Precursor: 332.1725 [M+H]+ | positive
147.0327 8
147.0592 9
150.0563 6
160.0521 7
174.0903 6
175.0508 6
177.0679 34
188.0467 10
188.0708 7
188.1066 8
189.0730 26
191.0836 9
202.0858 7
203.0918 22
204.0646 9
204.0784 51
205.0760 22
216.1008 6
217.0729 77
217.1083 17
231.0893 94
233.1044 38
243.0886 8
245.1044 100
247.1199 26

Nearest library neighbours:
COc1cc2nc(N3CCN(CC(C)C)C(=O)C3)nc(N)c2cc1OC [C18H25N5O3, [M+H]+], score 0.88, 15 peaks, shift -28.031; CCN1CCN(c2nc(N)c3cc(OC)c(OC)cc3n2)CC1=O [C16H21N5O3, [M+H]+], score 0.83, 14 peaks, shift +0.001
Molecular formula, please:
C16H21N5O3
Major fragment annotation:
245.1044 C12H13N4O2+, 233.1044 C11H13N4O2+, 231.0893 C11H11N4O2+, 217.0729 C10H9N4O2+, 204.0784 C10H10N3O2+
Which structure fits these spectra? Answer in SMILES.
COc1cc2nc(N3CC(=O)N(C)CC3C)nc(N)c2cc1OC
Instrument:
Bruker timsTOF Pro 2
Collision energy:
60 eV
Collision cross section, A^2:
183.4
